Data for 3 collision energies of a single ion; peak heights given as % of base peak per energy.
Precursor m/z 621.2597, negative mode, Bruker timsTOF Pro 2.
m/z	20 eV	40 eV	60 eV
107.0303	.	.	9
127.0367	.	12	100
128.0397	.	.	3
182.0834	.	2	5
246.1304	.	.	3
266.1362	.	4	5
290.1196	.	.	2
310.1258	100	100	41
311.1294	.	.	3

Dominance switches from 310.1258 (C16H18F2NO3-) to 127.0367 (C7H5F2-) across the collision energy range.
ADDUCT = [2M-H]-
FRAGMENTS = 310.1258 C16H18F2NO3-, 127.0367 C7H5F2-
FORMULA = C16H19F2NO3
SMILES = Cc1cc(F)c(C(=O)N2CCCCC2CCC(=O)O)cc1F
